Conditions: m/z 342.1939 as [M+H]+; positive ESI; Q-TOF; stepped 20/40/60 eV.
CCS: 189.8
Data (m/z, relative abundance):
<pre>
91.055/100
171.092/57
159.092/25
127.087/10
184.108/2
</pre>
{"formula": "C18H23N5O2", "smiles": "CC1CN(C(=O)NCc2ccc(Cn3ccnc3)cc2)CC(=O)N1C", "name": "N-({4-[(1H-imidazol-1-yl)methyl]phenyl}methyl)-3,4-dimethyl-5-oxopiperazine-1-carboxamide"}
